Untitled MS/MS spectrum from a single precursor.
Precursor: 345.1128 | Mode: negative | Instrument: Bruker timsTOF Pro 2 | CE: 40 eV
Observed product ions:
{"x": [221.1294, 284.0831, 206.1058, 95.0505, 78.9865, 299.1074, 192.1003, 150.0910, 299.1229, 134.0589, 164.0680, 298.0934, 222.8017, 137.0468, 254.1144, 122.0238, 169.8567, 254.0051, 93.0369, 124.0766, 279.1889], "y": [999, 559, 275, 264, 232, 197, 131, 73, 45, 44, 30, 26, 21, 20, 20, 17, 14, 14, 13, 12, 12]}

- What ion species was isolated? [M+HCOO]-
- Give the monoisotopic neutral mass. 300.1144
- Any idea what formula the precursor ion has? C14H21N2O6S-
- Fragmentation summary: 299.1074 C13H19N2O4S-, 284.0831 C12H16N2O4S-, 221.1294 C12H17N2O2-, 95.0505 C6H7O-, 78.9865 CH3O2S-
- Fragment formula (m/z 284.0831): C12H16N2O4S-
- Losses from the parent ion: CH2O2 (formic acid from the adduct) to 299.1074
- Formula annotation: C13H20N2O4S
- What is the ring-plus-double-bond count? 5
- Which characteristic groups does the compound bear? amide; sulfonamide; piperidine; furan
- Proposed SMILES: Cc1cc(C(=O)NC2CCN(S(C)(=O)=O)CC2)c(C)o1
